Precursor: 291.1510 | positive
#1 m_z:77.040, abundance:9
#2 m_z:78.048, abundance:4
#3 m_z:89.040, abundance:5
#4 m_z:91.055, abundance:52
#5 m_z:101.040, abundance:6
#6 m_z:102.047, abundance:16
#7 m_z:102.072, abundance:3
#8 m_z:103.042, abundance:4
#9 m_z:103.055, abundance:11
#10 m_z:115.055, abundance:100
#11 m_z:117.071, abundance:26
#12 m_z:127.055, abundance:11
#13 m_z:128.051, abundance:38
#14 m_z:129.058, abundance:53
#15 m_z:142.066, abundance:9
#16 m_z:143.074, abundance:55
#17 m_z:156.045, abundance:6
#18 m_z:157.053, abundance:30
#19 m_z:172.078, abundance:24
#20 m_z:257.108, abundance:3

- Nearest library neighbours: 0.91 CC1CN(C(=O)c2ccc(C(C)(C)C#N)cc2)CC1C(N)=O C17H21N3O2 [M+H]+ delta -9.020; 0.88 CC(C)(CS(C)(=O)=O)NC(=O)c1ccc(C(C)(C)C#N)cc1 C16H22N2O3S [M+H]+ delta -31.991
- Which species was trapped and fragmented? [M+H]+
- Predicted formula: C16H19FN2O2
- Molecular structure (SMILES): CC(C)(C#N)c1ccc(C(=O)N2CC(F)CC2CO)cc1
- Which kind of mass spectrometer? Bruker timsTOF Pro 2
- Collision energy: 60 eV
- CCS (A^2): 175.7
